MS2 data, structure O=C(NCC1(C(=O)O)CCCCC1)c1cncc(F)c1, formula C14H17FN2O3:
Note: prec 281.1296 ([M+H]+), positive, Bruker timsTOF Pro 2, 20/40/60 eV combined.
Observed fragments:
**high [>30%]** 97.033; 153.047; 281.130
**mid [5-30%]** 95.086; 96.025; 98.041; 126.036; 141.047
Collision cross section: 170.9
